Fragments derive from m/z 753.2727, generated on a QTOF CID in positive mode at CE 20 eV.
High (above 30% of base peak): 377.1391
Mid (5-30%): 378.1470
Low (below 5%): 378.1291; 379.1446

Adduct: [2M+H]+
Formula: C16H20N6O3S
Precursor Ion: C32H41N12O6S2+
Fragments: 377.1391 C16H21N6O3S+
Rdbe: 10
